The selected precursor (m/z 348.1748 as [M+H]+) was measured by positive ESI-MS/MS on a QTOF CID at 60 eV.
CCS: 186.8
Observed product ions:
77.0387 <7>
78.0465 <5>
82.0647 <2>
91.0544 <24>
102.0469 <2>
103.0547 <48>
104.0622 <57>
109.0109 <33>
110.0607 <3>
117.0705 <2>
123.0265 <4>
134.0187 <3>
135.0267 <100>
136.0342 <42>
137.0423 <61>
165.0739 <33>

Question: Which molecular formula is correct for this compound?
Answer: C18H25N3O2S
Question: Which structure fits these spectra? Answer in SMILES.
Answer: CCSc1ccc(C(C)NC(=O)N(C)Cc2c(C)noc2C)cc1
